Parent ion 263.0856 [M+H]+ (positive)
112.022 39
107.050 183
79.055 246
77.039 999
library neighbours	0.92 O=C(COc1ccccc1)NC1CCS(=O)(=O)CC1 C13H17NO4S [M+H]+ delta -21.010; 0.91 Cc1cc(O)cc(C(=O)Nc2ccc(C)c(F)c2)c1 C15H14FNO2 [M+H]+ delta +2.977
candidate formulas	C13H14N2O2S (+2.8 ppm), C11H19O3PS (-3.5 ppm), C9H14N2O7 (-6.8 ppm); 32 CHNOPSFCl formulas within 10 ppm
formula	C13H14N2O2S
fragments	112.022 C5H6NS+; 107.050 C7H7O+; 79.055 C6H7+; 77.039 C6H5+
rdbe	8
smiles	CC(NC(=O)c1ccoc1C1CC1)c1nccs1
instrument	Bruker timsTOF Pro 2
collision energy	60 eV
ccs	158.7
